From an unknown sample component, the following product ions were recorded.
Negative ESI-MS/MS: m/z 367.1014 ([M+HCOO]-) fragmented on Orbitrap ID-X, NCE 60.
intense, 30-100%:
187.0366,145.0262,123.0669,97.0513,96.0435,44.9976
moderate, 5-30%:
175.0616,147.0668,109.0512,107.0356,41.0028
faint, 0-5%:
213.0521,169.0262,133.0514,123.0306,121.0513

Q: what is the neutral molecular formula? C15H13F3N4O. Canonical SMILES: c1c(-c2ccc(CNc3n[nH]c(C)n3)o2)cccc1C(F)(F)F.
